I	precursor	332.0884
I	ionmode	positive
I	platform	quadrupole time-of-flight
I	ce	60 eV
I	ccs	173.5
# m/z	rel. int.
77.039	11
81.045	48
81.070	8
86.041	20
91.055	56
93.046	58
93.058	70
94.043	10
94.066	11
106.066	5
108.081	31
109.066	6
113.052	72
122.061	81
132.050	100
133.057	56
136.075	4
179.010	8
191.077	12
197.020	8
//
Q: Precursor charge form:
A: [M+H]+
Q: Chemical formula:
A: C13H15F2N3O3S
Q: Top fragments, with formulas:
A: 133.057 C5H7F2N2+, 108.081 C7H10N+, 93.058 C6H7N+
Q: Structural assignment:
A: CCc1ccc(O)c(NS(=O)(=O)c2cnn(CC(F)F)c2)c1
